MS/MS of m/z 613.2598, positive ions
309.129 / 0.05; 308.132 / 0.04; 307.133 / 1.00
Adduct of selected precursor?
[2M+H]+
Which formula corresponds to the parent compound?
C15H19ClN4O
Instrument:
Bruker timsTOF Pro 2
CE:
20 eV
Collision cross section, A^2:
240.2
